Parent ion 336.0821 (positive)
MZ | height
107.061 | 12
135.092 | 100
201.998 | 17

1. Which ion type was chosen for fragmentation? [M+H]+
2. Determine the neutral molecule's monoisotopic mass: 335.0746
3. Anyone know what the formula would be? C14H18BrN5
4. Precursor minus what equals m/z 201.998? C8H10N2
5. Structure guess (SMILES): Cc1nc(C)c(Br)c(NCc2cnn3c2CCCC3)n1
6. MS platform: Bruker timsTOF Pro 2
7. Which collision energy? 40 eV
8. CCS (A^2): 174.8
